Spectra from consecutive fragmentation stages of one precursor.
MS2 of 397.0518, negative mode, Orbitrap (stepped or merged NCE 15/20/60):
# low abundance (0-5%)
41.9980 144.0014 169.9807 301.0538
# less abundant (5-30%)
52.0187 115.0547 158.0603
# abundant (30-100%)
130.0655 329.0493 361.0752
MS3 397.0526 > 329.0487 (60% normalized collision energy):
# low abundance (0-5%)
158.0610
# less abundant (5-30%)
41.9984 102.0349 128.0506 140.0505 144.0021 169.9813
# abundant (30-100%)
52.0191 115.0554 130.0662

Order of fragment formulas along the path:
C18H16Cl2FN2O3- -(CH5ClO)-> C17H11ClFN2O2-
Anyone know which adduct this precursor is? [M+Cl]-. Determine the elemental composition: C18H16ClFN2O3. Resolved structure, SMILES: COC(=O)N1CCc2ccccc2C1C(=O)Nc1ccc(F)c(Cl)c1.
